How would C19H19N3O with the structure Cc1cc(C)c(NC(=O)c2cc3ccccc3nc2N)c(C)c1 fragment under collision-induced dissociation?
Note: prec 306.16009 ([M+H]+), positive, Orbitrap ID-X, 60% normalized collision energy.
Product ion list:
mz[91.05380] = 8 / mz[105.06946] = 17 / mz[116.04906] = 97 / mz[117.06938] = 2 / mz[119.08512] = 12 / mz[129.06957] = 2 / mz[143.05997] = 100 / mz[144.08067] = 2 / mz[157.06432] = 4 / mz[161.07062] = 25 / mz[171.05507] = 60 / mz[244.11199] = 9 / mz[255.09157] = 3 / mz[256.09948] = 12 / mz[270.11514] = 3 / mz[271.12294] = 10 / mz[272.11874] = 4 / mz[273.12633] = 6 / mz[288.14981] = 10
